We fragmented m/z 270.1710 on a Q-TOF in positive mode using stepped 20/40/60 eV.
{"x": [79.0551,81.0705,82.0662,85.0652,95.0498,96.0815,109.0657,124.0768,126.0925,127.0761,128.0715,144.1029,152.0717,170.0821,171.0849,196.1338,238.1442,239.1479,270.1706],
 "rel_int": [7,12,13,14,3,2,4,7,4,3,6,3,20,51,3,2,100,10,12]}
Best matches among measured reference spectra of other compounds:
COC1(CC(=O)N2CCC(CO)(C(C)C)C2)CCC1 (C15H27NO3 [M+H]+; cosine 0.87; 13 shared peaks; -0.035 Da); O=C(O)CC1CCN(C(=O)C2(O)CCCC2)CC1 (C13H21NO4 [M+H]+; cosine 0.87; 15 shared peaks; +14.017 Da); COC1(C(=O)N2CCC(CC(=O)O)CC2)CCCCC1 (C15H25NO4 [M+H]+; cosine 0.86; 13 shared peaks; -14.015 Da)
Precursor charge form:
[M+H]+
Which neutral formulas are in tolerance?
C11H24FNO5 (-0.5 ppm), C14H23NO4 (+3.8 ppm), C12H20FN5O (-5.4 ppm); 12 CHNOPSFCl formulas within 10 ppm
Neutral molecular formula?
C14H23NO4
Label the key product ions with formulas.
238.1442 C13H20NO3+, 170.0821 C8H12NO3+, 152.0717 C8H10NO2+
So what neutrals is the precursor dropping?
CH4O (methanol) to 238.1442
Assigned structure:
COC1(CC(=O)N2CCC(CC(=O)O)CC2)CCC1
